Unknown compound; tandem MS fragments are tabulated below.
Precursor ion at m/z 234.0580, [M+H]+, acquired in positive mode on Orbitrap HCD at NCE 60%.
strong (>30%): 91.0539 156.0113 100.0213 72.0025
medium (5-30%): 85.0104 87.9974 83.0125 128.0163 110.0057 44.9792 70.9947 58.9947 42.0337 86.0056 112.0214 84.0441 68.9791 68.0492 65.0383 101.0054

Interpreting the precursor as [M+H]+ gives M = 234.0580 - 1.0073, i.e. 233.0507 Da.
Got 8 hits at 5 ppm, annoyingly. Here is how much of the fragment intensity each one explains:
C12H11NO2S -1.4 ppm, 100%
C7H12ClN5S +2.3 ppm, 70%
C10H5F2N5 -2.5 ppm, 41%
C9H9F2NO4 +3.3 ppm, 36%
C7H11F4NOS +4.2 ppm, 46%
The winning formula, C12H11NO2S, shows a -1.4 ppm deviation and RDBE 8.
Reading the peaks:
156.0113 C6H6NO2S+, loss of benzene (C6H6)
128.0163 C5H6NOS+, loss of C7H6O
112.0214 C5H6NS+, loss of C7H6O2
110.0057 C5H4NS+, loss of C7H8O2
100.0213 C4H6NS+, loss of C8H6O2
91.0539 C7H7+, loss of C5H5NO2S; benzyl/tropylium
86.0056 C3H4NS+, loss of C9H8O2
Annotation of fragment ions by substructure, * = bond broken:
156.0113 *Cc1nc(C)c(C(=O)O)s1
128.0163 *C(=O)c1sc(*)nc1C
112.0214 *Cc1nc(C)c(*)s1
110.0057 *Cc1nc(C)c(*)s1
Spectrum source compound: Cc1nc(Cc2ccccc2)sc1C(=O)O, C12H11NO2S.
